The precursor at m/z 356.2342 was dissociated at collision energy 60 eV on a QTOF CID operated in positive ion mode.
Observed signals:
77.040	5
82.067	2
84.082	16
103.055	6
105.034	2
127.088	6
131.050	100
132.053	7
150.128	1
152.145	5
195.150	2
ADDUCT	[M+H]+
FORMULA	C21H29N3O2
GROUPS	tertiary amine, urea, benzene ring, piperidine, furan
SMILES	CN(Cc1cc2ccccc2o1)C(=O)NC1CCN(C2CCCC2)CC1
NAME	3-[(1-benzofuran-2-yl)methyl]-1-(1-cyclopentylpiperidin-4-yl)-3-methylurea
